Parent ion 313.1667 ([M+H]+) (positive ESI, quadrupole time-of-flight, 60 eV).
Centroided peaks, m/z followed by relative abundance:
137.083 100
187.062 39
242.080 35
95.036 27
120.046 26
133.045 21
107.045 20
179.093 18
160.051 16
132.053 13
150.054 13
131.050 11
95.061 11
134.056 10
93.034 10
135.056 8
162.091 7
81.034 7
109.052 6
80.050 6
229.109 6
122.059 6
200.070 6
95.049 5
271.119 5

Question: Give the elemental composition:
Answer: C17H20N4O2
Question: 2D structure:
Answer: c1(Oc2ccc(OC(C)C)cc2)cc(CCC)nc2ncnn12
Question: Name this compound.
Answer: 7-[4-(propan-2-yloxy)phenoxy]-5-propyl-[1,2,4]triazolo[1,5-a]pyrimidine
